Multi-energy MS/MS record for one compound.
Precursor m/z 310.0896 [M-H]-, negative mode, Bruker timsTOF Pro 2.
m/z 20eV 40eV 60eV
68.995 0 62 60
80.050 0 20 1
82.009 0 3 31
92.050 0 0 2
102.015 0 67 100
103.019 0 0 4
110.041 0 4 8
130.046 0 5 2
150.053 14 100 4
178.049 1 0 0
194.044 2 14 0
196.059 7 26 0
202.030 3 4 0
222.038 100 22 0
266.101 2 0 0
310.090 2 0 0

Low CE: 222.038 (C8H7F3NO3-) most intense. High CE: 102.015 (C4H2F2N-) most intense.
Product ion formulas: 222.038 C8H7F3NO3-; 196.059 C7H9F3NO2-; 194.044 C7H7F3NO2-; 150.053 C6H7F3N-; 102.015 C4H2F2N-; 80.050 C5H6N-; 68.995 CF3-
Suggest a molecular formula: C12H16F3NO5
Best-matching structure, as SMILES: O=C(O)C1CC(C(F)(F)F)CCN1C(=O)OC1CCOC1
Known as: 1-[(oxolan-3-yloxy)carbonyl]-4-(trifluoromethyl)piperidine-2-carboxylic acid
